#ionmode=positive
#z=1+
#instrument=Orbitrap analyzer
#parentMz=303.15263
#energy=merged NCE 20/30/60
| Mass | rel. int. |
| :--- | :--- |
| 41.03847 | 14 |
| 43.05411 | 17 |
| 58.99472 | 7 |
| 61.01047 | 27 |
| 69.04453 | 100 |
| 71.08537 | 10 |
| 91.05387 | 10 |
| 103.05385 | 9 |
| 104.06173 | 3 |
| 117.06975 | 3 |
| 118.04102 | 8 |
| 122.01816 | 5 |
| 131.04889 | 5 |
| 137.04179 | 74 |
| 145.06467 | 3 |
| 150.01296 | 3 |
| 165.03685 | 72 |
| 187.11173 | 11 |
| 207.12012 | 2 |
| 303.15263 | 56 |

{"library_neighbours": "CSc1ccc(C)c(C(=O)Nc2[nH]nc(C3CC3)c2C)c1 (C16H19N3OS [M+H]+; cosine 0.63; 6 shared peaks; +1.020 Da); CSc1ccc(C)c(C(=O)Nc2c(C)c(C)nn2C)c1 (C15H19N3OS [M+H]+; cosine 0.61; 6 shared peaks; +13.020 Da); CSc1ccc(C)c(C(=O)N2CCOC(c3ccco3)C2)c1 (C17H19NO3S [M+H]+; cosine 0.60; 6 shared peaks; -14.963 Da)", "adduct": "[M+H]+", "neutral_mass": "302.1453", "formula": "C17H22N2OS", "precursor_ion": "C17H23N2OS+", "fragments": "165.03685 C9H9OS+, 137.04179 C8H9S+, 69.04453 C3H5N2+", "class": "Phenol ethers", "smiles": "CCCCCOc1ccccc1C(=CSC)n1ccnc1", "name": "Neticonazole"}
